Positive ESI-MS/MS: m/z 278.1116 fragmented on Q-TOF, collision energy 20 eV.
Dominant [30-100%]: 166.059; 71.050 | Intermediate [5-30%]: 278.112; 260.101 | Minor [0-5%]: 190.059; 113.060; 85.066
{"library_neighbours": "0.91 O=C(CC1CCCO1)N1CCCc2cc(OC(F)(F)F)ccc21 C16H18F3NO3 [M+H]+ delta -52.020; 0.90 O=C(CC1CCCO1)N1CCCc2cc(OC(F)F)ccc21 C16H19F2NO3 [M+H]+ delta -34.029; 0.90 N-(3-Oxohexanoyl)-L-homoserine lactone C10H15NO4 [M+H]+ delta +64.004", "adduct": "[M+H]+", "formula": "C11H14F3N3O2", "precursor_ion": "C11H15F3N3O2+", "smiles": "Cn1nc(NC(=O)CC2CCCO2)cc1C(F)(F)F", "name": "N-[1-methyl-5-(trifluoromethyl)-1H-pyrazol-3-yl]-2-(oxolan-2-yl)acetamide"}
